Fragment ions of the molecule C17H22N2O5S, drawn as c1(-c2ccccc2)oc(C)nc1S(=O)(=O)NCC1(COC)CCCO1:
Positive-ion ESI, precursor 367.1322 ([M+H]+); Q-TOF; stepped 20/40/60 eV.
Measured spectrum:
strong, above 30% of base peak: 97.066,105.035,367.133,251.049. medium, 5-30%: 160.076,222.023,239.049,158.061,89.040,85.066,77.040.
CCS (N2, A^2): 181.5
